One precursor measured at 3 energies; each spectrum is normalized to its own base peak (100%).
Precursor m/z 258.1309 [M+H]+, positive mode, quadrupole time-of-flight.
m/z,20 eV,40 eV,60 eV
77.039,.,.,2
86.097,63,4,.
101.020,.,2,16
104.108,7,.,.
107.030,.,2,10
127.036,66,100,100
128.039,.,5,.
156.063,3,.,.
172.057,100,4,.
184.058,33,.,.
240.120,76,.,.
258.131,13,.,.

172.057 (C8H8F2NO+) rules the low-energy spectrum, and 127.036 (C7H5F2+) rules the high-energy one.
Which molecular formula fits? C13H17F2NO2. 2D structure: CC(C)C(O)CNC(=O)Cc1ccc(F)cc1F. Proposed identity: 2-(2,4-difluorophenyl)-N-(2-hydroxy-3-methylbutyl)acetamide.
